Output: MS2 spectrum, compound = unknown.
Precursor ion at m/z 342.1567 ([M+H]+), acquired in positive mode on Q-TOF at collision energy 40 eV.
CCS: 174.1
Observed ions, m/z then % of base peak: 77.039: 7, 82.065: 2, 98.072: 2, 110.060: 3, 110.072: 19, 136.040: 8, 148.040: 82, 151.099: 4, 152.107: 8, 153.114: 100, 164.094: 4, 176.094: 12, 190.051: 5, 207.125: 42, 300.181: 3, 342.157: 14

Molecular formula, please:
C17H19N5O3
Substructure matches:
amide; benzene ring
Canonical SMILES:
n1nc2n(c1CC)CCN(C(=O)CCn1c(=O)oc3ccccc31)C2
What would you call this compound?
3-(3-{3-ethyl-5H,6H,7H,8H-[1,2,4]triazolo[4,3-a]pyrazin-7-yl}-3-oxopropyl)-2,3-dihydro-1,3-benzoxazol-2-one
